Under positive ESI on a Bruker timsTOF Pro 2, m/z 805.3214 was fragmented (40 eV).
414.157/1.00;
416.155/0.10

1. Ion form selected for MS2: [2M+Na]+
2. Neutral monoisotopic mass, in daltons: 391.1663
3. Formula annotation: C20H26ClN3O3
